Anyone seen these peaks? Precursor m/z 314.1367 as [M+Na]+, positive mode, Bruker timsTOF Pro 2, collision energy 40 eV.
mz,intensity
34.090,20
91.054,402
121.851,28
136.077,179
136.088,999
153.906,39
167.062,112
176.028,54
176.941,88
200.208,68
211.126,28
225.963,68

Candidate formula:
C16H21NO4
Output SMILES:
CCCCN1C(=O)CC(C(=O)O)C1c1ccc(OC)cc1
